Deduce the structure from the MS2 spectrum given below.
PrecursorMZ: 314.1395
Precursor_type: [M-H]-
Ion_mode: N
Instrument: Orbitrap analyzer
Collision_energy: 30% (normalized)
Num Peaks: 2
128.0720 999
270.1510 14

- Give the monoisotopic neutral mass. 315.1471
- Parent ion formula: C18H20NO4-
- Product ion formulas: 128.0720 C6H10NO2-
- Which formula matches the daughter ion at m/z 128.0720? C6H10NO2-
- m/z 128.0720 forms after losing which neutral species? C12H10O2
- Proposed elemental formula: C18H21NO4
- Rings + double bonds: 9
- List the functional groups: carboxylic acid, amide, benzene ring, piperidine, furan
- Propose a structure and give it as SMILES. Cc1ccc2c(CC(=O)N3CCCC(C(=O)O)C3)coc2c1C
